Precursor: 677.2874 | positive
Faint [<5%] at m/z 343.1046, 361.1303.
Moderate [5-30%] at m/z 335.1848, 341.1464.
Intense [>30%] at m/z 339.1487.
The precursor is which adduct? [2M+H]+
Empirical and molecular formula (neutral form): C15H22N4O3S
Fragmentation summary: 339.1487 C15H23N4O3S+
Which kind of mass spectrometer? Bruker timsTOF Pro 2
Which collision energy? 20 eV
CCS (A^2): 245.3
